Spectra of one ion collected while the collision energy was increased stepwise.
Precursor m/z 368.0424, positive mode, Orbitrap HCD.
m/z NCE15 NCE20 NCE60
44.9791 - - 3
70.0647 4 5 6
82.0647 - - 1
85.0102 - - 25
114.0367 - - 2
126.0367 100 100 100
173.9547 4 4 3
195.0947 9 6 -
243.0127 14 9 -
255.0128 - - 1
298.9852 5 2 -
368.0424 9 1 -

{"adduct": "[M+H]+", "formula": "C15H18BrN3OS", "smiles": "Cc1nc(C)c(CN2CCC(Oc3ccncc3Br)C2)s1"}
